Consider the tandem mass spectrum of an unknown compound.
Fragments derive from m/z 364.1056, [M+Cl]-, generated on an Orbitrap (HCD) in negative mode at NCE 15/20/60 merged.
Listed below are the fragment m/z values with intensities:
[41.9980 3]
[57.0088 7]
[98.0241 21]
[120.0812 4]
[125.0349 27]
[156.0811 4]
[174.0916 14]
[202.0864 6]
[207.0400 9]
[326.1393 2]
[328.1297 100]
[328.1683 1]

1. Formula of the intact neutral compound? C17H19N3O4
2. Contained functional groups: amide; benzene ring; furan
3. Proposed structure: Cc1ccc(NC(=O)CCC(=O)NNC(=O)c2ccco2)c(C)c1
